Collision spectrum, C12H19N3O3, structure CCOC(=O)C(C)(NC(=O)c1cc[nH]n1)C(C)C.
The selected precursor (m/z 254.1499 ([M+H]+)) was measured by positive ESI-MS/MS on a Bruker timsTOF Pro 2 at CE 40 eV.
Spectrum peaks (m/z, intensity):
86.097, 26%
95.024, 100%
112.051, 5%
Collision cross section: 153.6
